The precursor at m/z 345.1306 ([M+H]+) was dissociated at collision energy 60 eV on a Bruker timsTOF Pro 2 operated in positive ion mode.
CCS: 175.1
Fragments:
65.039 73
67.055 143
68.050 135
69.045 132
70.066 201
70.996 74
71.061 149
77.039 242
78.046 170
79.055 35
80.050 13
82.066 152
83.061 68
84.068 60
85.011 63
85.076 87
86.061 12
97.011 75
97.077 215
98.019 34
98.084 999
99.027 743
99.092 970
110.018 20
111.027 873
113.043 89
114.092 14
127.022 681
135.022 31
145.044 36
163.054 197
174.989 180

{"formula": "C15H24N2O3S2", "name": "1-{4-[(3,5-dimethylthiophen-2-yl)sulfonyl]-1,4-diazepan-1-yl}-2-methylpropan-1-one", "smiles": "Cc1cc(C)c(S(=O)(=O)N2CCCN(C(=O)C(C)C)CC2)s1"}
